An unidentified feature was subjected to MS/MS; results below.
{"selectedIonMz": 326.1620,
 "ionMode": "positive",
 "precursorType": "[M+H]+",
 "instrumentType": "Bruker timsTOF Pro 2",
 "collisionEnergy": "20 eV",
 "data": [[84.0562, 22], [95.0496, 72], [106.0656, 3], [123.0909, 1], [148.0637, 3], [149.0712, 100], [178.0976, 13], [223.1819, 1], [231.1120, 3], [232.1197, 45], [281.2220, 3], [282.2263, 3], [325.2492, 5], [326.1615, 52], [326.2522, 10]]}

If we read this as [M+H]+, the neutral should be 326.1620 - 1.0073 = 325.1547 Da.
31 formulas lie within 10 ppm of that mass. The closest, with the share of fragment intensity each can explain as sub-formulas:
C14H20FN5O3 -0.9 ppm, 96%
C15H24N3O3P -2.5 ppm, 96%
C17H19N5O2 +2.6 ppm, 96%
C12H20ClN9 +5.2 ppm, 96%
C12H17F2N9 -8.5 ppm, 96%
C17H19N5O2 and C12H20ClN9 explain the fragments about equally well. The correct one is C17H19N5O2 (+2.6 ppm, RDBE 11).
Proposed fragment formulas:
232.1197 C11H14N5O+, loss of C6H6O
178.0976 C9H12N3O+, loss of C8H8N2O
149.0712 C8H9N2O+, loss of C9H11N3O
95.0496 C6H7O+, loss of C11H13N5O
84.0562 C3H6N3+, loss of C14H14N2O2
For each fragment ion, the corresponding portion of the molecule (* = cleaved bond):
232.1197 *n1nccc1NC(=O)NC(C)c1ccncc1
178.0976 *Nc1ccnn1Cc1ccc(C)o1
149.0712 *C(=O)NC(C)c1ccncc1
95.0496 *Cc1ccc(C)o1
It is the C17H19N5O2 compound drawn as O=C(Nc1ccnn1Cc1ccc(C)o1)NC(C)c1ccncc1.
